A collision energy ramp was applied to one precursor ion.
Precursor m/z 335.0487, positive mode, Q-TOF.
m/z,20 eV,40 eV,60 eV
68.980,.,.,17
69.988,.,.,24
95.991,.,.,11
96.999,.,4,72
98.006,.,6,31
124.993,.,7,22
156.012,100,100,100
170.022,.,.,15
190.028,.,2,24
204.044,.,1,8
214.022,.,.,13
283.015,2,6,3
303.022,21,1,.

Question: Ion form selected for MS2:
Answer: [M+H]+
Question: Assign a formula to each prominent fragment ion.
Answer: 303.022 C12H7F4N2OS+; 190.028 C8H4F4N+; 170.022 C8H3F3N+; 156.012 C6H6NO2S+; 124.993 C5H3NOS+; 98.006 C4H4NS+
Question: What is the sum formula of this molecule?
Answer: C13H10F4N2O2S
Question: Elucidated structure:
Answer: COCc1nc(C(=O)Nc2cc(C(F)(F)F)ccc2F)cs1
